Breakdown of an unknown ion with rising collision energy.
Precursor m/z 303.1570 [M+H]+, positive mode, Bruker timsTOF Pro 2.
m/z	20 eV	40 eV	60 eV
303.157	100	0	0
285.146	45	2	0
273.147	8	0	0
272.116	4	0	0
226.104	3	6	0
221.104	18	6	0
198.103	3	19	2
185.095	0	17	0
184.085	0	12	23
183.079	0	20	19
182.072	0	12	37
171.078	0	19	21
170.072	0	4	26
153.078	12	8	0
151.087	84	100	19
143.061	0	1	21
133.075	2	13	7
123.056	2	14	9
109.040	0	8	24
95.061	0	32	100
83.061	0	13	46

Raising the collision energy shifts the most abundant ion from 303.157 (C14H19N6O2+) to 95.061 (C5H7N2+).
Q: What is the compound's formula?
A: C14H18N6O2
Q: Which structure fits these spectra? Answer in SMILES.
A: CNC(=O)c1ccc(NC2CCOC2c2ccnn2C)nn1
